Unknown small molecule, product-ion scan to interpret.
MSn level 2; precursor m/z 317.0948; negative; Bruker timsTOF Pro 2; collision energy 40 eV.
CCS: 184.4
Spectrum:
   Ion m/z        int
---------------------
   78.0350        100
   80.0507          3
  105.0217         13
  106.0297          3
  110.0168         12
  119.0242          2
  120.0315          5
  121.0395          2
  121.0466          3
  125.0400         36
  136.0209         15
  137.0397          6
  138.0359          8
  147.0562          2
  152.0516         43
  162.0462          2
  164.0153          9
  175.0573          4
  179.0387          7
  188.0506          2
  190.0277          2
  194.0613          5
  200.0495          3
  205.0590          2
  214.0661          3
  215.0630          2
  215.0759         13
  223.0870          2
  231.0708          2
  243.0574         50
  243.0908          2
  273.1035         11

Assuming [M-H]-, what neutral mass results? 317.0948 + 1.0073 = 318.1021 Da.
Mass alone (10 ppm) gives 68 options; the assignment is C16H15FN2O4, error +1.5 ppm, RDBE 10.
Top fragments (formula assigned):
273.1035 C15H14FN2O2-, loss of carbon dioxide (CO2)
243.0574 C13H8FN2O2-, loss of C3H6O2 (methyl acetate or propionic acid)
179.0387 C9H6FNO2-, loss of C7H8NO2
152.0516 C8H7FNO-, loss of C8H7NO3
110.0168 C6H3FO-, loss of C10H11N2O3
106.0297 C6H4NO-, loss of C10H10FNO3
105.0217 C6H3NO-, loss of C10H11FNO3
80.0507 C5H6N-, loss of C11H8FNO4
78.0350 C5H4N-, loss of C11H10FNO4
The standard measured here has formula C16H15FN2O4 and structure COc1ccc(C(C)NC(=O)c2cccc(C(=O)O)n2)cc1F.
